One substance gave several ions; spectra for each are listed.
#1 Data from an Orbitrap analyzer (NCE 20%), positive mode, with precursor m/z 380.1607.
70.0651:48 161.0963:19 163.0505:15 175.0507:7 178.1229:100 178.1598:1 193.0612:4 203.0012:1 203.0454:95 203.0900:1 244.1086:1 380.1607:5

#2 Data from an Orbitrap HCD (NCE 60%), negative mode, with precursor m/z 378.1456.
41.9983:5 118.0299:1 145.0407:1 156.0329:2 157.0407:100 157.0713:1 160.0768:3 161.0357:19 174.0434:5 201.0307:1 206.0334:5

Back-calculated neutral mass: 379.1534 from 380.1607 as [M+H]+, 379.1529 from 378.1456 as [M-H]-.
1. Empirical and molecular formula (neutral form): C21H21N3O4
2. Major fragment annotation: from the [M-H]- precursor, 174.0434 C9H6N2O2-; 161.0357 C8H5N2O2-; 157.0407 C9H5N2O-; 41.9983 CNO-
3. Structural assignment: COc1ccc(C2CCCN2C(=O)Cn2c(=O)[nH]c3ccccc3c2=O)cc1
